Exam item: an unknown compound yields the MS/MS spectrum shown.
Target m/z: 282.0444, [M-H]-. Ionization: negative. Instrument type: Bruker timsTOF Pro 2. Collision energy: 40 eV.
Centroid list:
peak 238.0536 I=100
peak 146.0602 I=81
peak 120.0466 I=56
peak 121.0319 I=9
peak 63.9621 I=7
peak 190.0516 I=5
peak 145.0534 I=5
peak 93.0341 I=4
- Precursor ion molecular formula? C12H12NO5S-
- Which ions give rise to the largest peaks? 238.0536 C11H12NO3S-; 190.0516 C10H8NO3-; 146.0602 C9H8NO-; 145.0534 C9H7NO-; 121.0319 C4H9O2S-; 120.0466 C7H6NO-; 93.0341 C6H5O-; 63.9621 O2S-
- Molecular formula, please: C12H13NO5S
- Anyone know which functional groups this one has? carboxylic acid, amide, benzene ring
- Molecular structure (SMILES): O=C(O)c1ccc(C(=O)NC2CCS(=O)(=O)C2)cc1
